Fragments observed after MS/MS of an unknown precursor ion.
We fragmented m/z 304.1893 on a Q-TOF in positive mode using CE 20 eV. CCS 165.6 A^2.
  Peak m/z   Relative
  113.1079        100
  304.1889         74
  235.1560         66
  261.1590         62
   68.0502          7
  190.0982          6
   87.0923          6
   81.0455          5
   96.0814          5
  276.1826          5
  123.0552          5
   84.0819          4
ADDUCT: [M+H]+
FORMULA: C14H21N7O
GROUPS: amide, tertiary amine, pyrrolidine, pyrazole
SMILES: CN(C)C1CN(C(=O)CCc2cn[nH]c2)CC1n1ccnn1
